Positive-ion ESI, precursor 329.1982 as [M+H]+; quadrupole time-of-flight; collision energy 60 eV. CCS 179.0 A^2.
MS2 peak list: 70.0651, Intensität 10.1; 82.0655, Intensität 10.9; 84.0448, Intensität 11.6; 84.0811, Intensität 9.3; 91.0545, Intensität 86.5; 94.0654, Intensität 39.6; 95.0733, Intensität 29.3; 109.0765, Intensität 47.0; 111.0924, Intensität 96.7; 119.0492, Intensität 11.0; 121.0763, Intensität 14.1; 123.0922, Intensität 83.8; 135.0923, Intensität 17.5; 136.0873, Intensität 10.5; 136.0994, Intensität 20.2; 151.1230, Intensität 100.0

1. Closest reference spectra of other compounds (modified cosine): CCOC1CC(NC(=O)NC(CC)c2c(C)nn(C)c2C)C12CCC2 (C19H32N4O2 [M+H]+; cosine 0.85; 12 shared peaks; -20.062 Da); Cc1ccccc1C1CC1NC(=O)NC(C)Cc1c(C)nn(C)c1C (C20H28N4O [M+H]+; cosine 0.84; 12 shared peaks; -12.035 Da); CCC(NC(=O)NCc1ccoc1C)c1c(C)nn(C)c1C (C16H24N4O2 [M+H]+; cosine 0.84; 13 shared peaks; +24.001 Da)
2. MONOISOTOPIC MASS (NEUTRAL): 328.1899
3. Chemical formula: C18H24N4O2
4. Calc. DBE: 9
5. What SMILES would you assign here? CCC(NC(=O)NC1COc2ccccc21)c1c(C)nn(C)c1C
6. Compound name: 3-(2,3-dihydro-1-benzofuran-3-yl)-1-[1-(1,3,5-trimethyl-1H-pyrazol-4-yl)propyl]urea
